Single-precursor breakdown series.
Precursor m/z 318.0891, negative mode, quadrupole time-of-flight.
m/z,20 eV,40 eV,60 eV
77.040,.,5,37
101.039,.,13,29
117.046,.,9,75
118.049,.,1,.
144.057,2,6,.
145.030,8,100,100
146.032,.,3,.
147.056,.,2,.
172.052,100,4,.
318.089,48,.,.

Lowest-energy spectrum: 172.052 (C9H6N3O-) on top. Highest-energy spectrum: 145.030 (C9H5O2-) on top.
{"adduct": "[M-H]-", "formula": "C18H13N3O3", "smiles": "c12ccccc1c(=O)cc(C(=O)NCc1nc3ccccc3[nH]1)o2"}
